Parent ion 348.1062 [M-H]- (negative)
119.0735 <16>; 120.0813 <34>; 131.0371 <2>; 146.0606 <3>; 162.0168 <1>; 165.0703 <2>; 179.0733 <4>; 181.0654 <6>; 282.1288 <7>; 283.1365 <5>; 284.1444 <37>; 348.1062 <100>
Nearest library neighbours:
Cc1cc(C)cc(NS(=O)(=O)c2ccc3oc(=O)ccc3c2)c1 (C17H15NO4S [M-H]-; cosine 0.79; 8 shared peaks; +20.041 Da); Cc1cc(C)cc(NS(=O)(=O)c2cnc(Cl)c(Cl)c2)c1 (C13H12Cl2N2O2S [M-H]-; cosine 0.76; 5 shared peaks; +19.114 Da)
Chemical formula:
C21H19NO2S
Annotated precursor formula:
C21H18NO2S-
Main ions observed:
120.0813 C8H10N-, 119.0735 C8H9N-
Proposed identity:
N-(3,5-dimethylphenyl)-9H-fluorene-2-sulfonamide
Elucidated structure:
Cc1cc(C)cc(NS(=O)(=O)c2ccc3c(c2)Cc2ccccc2-3)c1
MS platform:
Orbitrap ID-X
Energy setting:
stepped or merged NCE 20/60
